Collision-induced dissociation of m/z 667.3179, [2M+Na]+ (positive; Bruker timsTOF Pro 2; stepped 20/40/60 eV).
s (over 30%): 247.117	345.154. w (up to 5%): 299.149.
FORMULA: C15H22N4O4
